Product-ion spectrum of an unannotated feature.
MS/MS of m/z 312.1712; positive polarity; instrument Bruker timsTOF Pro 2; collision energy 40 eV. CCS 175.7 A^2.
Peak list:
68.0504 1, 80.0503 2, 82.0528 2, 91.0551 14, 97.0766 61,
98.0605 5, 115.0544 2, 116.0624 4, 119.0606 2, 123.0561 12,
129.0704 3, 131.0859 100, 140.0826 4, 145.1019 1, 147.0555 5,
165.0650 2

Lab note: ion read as [M+H]+, so M = 312.1712 - 1.0073 = 311.1639 Da.
At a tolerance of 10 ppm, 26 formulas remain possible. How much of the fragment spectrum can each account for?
C18H21N3O2 +1.8 ppm, 99%
C15H22FN3O3 -1.9 ppm, 99%
C13H22ClN7 +4.5 ppm, 96%
C11H18FN9O +6.7 ppm, 100%
C15H25N3O2S -9.1 ppm, 99%
Tied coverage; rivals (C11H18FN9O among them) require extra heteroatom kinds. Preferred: C18H21N3O2, +1.8 ppm, RDBE 10.
Proposed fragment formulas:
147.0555 C8H7N2O+, loss of C10H15NO
140.0826 C6H10N3O+, loss of C12H12O
131.0859 C10H11+, loss of C8H11N3O2
123.0561 C6H7N2O+, loss of C12H15NO
116.0624 C9H8+, loss of C9H14N3O2
98.0605 C5H8NO+, loss of C13H14N2O
97.0766 C5H9N2+, loss of C13H13NO2
91.0551 C7H7+, loss of C11H15N3O2; benzyl/tropylium
Substructures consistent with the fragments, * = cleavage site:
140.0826 *Nc1cc(C(N)=O)n(C)c1
131.0859 *C1CCCc2ccccc21
123.0561 *c1cc(C(N)=O)n(C)c1
116.0624 *CCCc1ccccc1*
Final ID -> Cn1cc(NC(=O)CC2CCCc3ccccc32)cc1C(N)=O | C18H21N3O2
